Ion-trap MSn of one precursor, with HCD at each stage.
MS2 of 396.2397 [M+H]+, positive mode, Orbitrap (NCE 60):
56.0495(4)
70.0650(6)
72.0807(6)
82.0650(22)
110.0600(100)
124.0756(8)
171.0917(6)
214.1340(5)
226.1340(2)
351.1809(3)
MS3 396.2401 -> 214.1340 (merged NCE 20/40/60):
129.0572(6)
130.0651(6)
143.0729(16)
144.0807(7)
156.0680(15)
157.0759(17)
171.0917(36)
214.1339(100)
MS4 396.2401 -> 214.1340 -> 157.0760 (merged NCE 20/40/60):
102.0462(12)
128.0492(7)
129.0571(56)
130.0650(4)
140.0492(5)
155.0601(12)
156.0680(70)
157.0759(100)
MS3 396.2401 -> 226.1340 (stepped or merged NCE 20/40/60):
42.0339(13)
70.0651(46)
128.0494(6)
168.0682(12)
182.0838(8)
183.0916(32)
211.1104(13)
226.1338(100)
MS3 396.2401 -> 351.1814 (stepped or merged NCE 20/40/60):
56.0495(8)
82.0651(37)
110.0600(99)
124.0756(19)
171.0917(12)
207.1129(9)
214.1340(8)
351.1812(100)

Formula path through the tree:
C22H30N5O2+ -(C9H14N2O2)-> C13H16N3+ -(C3H7N)-> C10H9N2+
C22H30N5O2+ -(C8H14N2O2)-> C14H16N3+
C22H30N5O2+ -(C2H7N)-> C20H23N4O2+
Empirical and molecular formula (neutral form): C22H29N5O2. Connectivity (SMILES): CN(C)CCN1CC(C(=O)N2CCN(c3ccnc4ccccc34)CC2)CC1=O.
